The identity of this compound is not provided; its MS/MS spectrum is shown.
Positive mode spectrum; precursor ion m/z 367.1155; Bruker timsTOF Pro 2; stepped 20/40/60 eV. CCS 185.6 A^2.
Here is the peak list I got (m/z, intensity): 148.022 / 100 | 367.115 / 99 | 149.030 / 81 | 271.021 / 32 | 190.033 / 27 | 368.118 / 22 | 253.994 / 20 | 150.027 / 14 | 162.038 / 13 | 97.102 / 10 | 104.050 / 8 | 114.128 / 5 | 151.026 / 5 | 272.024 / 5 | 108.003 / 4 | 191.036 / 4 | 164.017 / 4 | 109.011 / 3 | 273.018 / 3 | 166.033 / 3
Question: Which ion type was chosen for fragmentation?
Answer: [M+H]+
Question: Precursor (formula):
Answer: C17H23N2O3S2+
Question: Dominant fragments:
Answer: 271.021 C10H11N2O3S2+; 253.994 C10H8NO3S2+; 149.030 C8H7NS+; 148.022 C8H6NS+; 97.102 C7H13+
Question: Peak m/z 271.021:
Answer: C10H11N2O3S2+
Question: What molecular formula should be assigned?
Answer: C17H22N2O3S2
Question: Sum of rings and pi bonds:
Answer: 8
Question: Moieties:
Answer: amide; benzene ring; thiazole
Question: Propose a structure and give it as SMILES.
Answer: CC1CCCCC1NC(=O)CS(=O)(=O)Cc1nc2ccccc2s1
